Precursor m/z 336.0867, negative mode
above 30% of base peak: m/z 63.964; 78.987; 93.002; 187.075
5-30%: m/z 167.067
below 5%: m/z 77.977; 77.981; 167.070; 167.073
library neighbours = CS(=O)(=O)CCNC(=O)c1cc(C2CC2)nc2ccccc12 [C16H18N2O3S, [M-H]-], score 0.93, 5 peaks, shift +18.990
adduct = [M-H]-
neutral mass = 337.0959
formula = C14H18F3NO3S
fragments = 187.075 C10H10F3-, 167.067 C10H9F2-, 93.002 C2H5O2S-, 78.987 CH3O2S-, 63.964 O2S-
smiles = CC(C)(C(=O)NCCS(C)(=O)=O)c1cccc(C(F)(F)F)c1
instrument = Bruker timsTOF Pro 2
collision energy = 40 eV
ccs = 173.7
